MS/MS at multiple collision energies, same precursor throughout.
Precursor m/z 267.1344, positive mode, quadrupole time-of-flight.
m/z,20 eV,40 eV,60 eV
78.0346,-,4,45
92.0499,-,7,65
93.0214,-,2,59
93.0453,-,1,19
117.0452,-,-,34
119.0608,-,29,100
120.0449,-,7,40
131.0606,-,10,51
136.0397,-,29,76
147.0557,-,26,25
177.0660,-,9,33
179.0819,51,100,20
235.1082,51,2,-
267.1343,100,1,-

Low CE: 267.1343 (C13H19N2O4+) most intense. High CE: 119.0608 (C7H7N2+) most intense.
Adduct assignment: [M+H]+
Top-ranked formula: C13H18N2O4
Connectivity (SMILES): COCC1CN(c2ccc(C(=O)OC)cn2)CCO1
